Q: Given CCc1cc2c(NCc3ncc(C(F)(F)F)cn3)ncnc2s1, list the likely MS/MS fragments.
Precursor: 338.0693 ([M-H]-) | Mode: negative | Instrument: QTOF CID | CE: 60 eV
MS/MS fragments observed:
134.016:35[C6HFN3-] 136.025:25 235.008:58[C12H3N4S-] 236.017:100 251.040:31[C13H7N4S-] 256.022:27 262.020:48 263.027:28
Collision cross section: 176.3
